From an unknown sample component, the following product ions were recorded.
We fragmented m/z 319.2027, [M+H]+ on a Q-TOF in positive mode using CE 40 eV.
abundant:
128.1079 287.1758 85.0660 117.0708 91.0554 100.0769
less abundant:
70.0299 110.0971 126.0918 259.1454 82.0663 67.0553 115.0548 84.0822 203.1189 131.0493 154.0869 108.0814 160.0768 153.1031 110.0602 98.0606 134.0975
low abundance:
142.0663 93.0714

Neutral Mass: 318.1943
Fragments: 287.1758 C17H23N2O2+, 128.1079 C7H14NO+, 117.0708 C9H9+, 110.0971 C7H12N+, 100.0769 C5H10NO+, 91.0554 C7H7+, 85.0660 C5H9O+, 70.0299 C3H4NO+
Diagnostic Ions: 100.0769 = methylene-morpholinium; 91.0554 = benzyl/tropylium
Formula: C18H26N2O3
Smiles: COCC(Cc1ccccc1)NC(=O)N1CCOC2(CCC2)C1
